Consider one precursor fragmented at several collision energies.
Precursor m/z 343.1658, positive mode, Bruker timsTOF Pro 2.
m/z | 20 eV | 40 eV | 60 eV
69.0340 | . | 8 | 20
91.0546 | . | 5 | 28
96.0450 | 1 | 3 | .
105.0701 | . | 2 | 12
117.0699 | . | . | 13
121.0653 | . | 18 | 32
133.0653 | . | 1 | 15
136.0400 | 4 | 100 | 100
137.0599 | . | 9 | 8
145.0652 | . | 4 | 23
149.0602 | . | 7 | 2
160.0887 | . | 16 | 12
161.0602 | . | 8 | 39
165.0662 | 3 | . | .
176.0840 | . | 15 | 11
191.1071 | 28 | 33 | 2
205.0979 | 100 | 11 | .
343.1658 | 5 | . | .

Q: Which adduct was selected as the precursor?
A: [M+NH4]+
Q: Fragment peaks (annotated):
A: 176.0840 C11H12O2+, 161.0602 C10H9O2+, 145.0652 C10H9O+, 136.0400 C7H6NO2+, 133.0653 C9H9O+, 121.0653 C8H9O+, 117.0699 C9H9+, 105.0701 C8H9+
Q: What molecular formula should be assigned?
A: C19H19NO4
Q: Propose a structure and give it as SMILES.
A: CC(C)Oc1ccc(C(=O)O)cc1NC(=O)C1Cc2ccccc21
